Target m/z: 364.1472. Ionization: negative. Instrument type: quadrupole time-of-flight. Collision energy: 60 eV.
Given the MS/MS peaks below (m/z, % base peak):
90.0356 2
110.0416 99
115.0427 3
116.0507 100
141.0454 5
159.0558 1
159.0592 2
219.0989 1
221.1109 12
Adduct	[M-H]-
Neutral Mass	365.1540
Formula	C21H20FN3O2
Precursor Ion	C21H19FN3O2-
Fragments	221.1109 C12H14FN2O-, 141.0454 C9H5N2-, 116.0507 C8H6N-, 115.0427 C8H5N-, 110.0416 C6H5FN-
Name	N-(4-fluorophenyl)-1-(1H-indole-2-carbonyl)piperidine-4-carboxamide
Smiles	O=C(Nc1ccc(F)cc1)C1CCN(C(=O)c2cc3ccccc3[nH]2)CC1
